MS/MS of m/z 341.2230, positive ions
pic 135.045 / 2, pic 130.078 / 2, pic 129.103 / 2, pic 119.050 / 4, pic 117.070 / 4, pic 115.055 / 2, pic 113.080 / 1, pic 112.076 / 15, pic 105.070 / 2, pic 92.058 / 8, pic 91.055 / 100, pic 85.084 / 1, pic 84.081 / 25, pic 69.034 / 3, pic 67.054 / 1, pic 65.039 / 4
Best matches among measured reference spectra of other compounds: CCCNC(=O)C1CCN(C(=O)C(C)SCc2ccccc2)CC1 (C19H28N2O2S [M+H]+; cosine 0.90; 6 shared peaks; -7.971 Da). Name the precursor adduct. [M+H]+. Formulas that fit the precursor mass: C13H30ClFN6O (+1.1 ppm), C21H28N2O2 (+1.9 ppm), C11H26F2N8O2 (+3.1 ppm), C18H32ClF3 (+3.7 ppm); 30 CHNOPSFCl formulas within 10 ppm. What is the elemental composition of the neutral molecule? C21H28N2O2. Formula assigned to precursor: C21H29N2O2+. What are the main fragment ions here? 119.050 C8H7O+, 112.076 C6H10NO+, 91.055 C7H7+, 84.081 C5H10N+, 65.039 C5H5+. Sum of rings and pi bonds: 9. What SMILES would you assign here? O=C(NC(Cc1ccccc1)C1CC1)C1CCCN(C(=O)C2CC2)C1. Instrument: Bruker timsTOF Pro 2. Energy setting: 60 eV. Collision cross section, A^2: 179.7.
